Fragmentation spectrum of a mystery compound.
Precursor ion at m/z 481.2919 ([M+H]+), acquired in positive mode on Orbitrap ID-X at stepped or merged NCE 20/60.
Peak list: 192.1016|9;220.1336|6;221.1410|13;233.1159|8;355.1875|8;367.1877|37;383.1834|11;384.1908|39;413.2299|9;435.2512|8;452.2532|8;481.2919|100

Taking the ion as [M+H]+, the neutral mass is 481.2919 - 1.0073 = 480.2846 Da.
We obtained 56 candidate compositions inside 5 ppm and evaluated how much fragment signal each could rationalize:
C26H36N6O3 -0.6 ppm, 100%
C21H37ClN10O +1.2 ppm, 100%
C20H42Cl2N8O -2.6 ppm, 100%
Result: C26H36N6O3 (-0.6 ppm, RDBE 12). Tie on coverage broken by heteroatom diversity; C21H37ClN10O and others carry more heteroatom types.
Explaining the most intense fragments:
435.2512 C24H31N6O2+, loss of ethanol (C2H6O)
413.2299 C21H29N6O3+, loss of C5H8
384.1908 C19H24N6O3+, loss of C7H13
383.1834 C19H23N6O3+, loss of C7H14
367.1877 C19H23N6O2+, loss of C7H14O
355.1875 C18H23N6O2+, loss of C8H14O
192.1016 C11H14NO2+, loss of C15H23N5O
Which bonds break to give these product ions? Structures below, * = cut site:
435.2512 *c1cc(N2CCC(O)CC2)ccc1Nc1ncc2c(n1)N(C1CCCC1)CCC(=O)N2C
413.2299 *N1CCC(=O)N(C)c2cnc(Nc3ccc(N4CCC(O)CC4)cc3OCC)nc21
384.1908 *Oc1cc(N2CCC(O)CC2)ccc1Nc1ncc2c(n1)N(*)CCC(=O)N2C
383.1834 *Oc1cc(N2CCC(O)CC2)ccc1Nc1ncc2c(n1)N(*)CCC(=O)N2C
So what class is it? Piperidines / Phenylpiperidines
Verdict: Mps1-IN-2, formula C26H36N6O3, SMILES CCOc1cc(N2CCC(O)CC2)ccc1Nc1ncc2c(n1)N(C1CCCC1)CCC(=O)N2C.
